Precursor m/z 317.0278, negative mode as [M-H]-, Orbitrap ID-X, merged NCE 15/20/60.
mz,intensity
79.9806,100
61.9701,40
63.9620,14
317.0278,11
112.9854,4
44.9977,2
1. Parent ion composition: C11H11ClFN4O2S-
2. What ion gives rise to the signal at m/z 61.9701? NOS-
3. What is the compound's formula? C11H12ClFN4O2S
4. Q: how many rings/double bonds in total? 7
5. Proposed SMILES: NS(=O)(=O)CCc1cn(Cc2ccc(F)c(Cl)c2)nn1
